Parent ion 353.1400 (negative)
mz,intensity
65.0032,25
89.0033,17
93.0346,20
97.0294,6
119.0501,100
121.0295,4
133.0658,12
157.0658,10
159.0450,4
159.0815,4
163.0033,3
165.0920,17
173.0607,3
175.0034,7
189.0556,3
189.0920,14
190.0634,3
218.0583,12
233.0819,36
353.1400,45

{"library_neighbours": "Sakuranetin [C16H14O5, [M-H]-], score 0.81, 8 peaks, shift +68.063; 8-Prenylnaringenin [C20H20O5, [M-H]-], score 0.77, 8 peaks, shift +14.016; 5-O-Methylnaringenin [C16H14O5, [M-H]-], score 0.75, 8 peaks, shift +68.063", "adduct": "[M-H]-", "candidate_formulas": "C22H26S2 (-0.9 ppm), C21H22O5 (+1.6 ppm), C22H18N4O (-2.2 ppm), C15H23N4O4P (+4.5 ppm); 31 CHNOPSFCl formulas within 5 ppm", "formula": "C21H22O5", "precursor_ion": "C21H21O5-", "fragments": "233.0819 C13H13O4-; 218.0583 C12H10O4-; 189.0920 C12H13O2-; 165.0920 C10H13O2-; 133.0658 C9H9O-; 119.0501 C8H7O-; 93.0346 C6H5O-; 89.0033 C6HO-", "rdbe": "11", "class": "Phenylpropanoids and polyketides > Flavonoids > Flavans", "np_class": "Shikimates and Phenylpropanoids / Flavonoids", "groups": "ketone; phenol; methoxy; benzene ring; prenyl", "smiles": "COc1cc(O)c(CC=C(C)C)c2c1C(=O)CC(c1ccc(O)cc1)O2", "name": "Isoxanthohumol(Sophora)", "main_family": "Cannabaceae", "instrument": "Orbitrap ID-X, MSn scans merged into one pseudo-MS2", "collision_energy": "NCE 20/30/40/45/60 merged"}
